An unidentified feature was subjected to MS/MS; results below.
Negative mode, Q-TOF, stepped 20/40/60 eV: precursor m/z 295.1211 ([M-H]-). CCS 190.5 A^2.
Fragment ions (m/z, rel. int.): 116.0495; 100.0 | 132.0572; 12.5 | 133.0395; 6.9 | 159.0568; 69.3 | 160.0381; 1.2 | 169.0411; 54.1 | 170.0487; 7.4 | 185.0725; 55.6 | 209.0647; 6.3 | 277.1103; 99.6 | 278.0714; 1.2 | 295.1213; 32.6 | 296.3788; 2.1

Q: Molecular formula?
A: C16H16N4O2
Q: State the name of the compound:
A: 4-cyano-N-[(1S,2R,3R)-3-hydroxy-2-(1H-pyrazol-1-yl)cyclobutyl]-2-methylbenzamide
Q: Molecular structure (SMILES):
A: Cc1cc(C#N)ccc1C(=O)NC1CC(O)C1n1cccn1
